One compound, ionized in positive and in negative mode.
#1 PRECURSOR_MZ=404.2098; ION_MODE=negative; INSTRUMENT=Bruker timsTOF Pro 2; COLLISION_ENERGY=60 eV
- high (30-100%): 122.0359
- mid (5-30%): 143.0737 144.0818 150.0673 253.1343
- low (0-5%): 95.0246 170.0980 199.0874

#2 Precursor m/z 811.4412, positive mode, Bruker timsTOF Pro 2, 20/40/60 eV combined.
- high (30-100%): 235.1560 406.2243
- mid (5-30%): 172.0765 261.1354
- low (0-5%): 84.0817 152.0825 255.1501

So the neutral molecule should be 405.2171 from 404.2098 as [M-H]-, 405.2170 from 811.4412 as [2M+H]+.
1. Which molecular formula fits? C23H27N5O2
2. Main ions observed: from the [2M+H]+ precursor, 406.2243 C23H28N5O2+; 261.1354 C13H17N4O2+; 235.1560 C12H19N4O+; 172.0765 C11H10NO+
3. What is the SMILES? Cc1cc(C)c2cc(C(=O)N3CCCC(n4ncc(N5CCC5)cc4=O)C3)[nH]c2c1
